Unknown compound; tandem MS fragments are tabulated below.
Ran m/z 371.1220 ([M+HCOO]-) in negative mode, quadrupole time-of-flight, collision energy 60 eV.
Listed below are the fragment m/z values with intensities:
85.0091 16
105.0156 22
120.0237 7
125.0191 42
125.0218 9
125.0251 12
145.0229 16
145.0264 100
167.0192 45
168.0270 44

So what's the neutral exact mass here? 326.1242
Precursor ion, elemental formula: C17H18F3N2O4-
Base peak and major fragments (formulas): 168.0270 C8H4F2NO-, 167.0192 C8H3F2NO-, 145.0264 C7H4F3-, 125.0191 C7H3F2-
Formula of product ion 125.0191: C7H3F2-
From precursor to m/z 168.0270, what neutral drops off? C9H14FNO3
State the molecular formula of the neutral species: C16H17F3N2O2
How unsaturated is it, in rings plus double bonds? 8
Which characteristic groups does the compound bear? amide; lactam; benzene ring; aryl fluoride
Structure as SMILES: O=C(Cc1cc(F)c(F)cc1F)NC1CCC(=O)NC1C1CC1
